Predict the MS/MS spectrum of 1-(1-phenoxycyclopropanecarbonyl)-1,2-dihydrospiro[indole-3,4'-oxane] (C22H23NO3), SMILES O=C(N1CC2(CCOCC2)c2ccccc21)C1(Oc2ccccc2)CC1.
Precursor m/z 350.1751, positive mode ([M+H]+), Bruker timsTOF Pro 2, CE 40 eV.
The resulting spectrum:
intense (>30%): 105.070 [C8H9+]; 133.065 [C9H9O+]
moderate (5-30%): 77.039 [C6H5+]; 79.055 [C6H7+]; 103.055 [C8H7+]; 130.066 [C9H8N+]; 144.081 [C10H10N+]; 156.081 [C11H10N+]; 170.097 [C12H12N+]; 182.097 [C13H12N+]; 184.113 [C13H14N+]; 198.092 [C13H12NO+]; 210.092 [C14H12NO+]; 228.139 [C15H18NO+]; 256.134 [C16H18NO2+]
